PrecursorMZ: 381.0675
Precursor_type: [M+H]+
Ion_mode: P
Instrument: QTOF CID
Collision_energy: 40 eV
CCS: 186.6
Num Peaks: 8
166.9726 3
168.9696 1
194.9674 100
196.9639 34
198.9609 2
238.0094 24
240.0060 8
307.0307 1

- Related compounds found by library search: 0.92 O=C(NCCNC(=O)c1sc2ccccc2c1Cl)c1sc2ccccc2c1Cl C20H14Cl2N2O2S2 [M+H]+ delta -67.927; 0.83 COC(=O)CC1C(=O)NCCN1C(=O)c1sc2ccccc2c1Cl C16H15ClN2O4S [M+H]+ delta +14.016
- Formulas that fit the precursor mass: C17H17ClN2O4S (+1.2 ppm), C15H13FN4O5S (+3.0 ppm), C19H13F4O2P (+3.4 ppm); 190 CHNOPSFCl formulas within 10 ppm
- Composition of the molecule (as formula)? C17H17ClN2O4S
- Any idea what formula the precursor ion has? C17H18ClN2O4S+
- Structure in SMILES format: CCOC(=O)CC1C(=O)NCCN1C(=O)c1sc2ccccc2c1Cl
